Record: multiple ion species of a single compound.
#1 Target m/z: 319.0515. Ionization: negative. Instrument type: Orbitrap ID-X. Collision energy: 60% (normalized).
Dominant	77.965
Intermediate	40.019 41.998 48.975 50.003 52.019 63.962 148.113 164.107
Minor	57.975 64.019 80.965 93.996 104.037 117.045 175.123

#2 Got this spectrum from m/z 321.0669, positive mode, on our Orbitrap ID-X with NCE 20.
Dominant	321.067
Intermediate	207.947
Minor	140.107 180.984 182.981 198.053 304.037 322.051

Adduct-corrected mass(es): 320.0588 from 319.0515 as [M-H]-; 320.0596 from 321.0669 as [M+H]+.
- Formula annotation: C12H17ClN2O4S
- Assign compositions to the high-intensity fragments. from the [M+H]+ precursor, 207.947 C5H3ClNO4S+
- Proposed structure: CCC1CCCN(C(=O)c2cc(S(N)(=O)=O)oc2Cl)C1
